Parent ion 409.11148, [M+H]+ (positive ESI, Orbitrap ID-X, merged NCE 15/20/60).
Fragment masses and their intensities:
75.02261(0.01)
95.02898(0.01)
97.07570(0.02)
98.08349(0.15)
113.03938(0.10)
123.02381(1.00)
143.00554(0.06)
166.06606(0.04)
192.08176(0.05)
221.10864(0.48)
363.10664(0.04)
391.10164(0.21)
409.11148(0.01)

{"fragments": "391.10164 C20H18ClF2N2O2+; 221.10864 C12H14FN2O+; 143.00554 C7H5ClF+; 123.02381 C7H4FO+; 98.08349 C5H10N2+", "neutral_losses": "H2O (water) to 391.10164", "formula": "C20H19ClF2N2O3", "rdbe": "11", "smiles": "O=C(c1ccc(F)cc1)N1CCCN(C(=O)C(O)c2ccc(Cl)cc2F)CC1"}
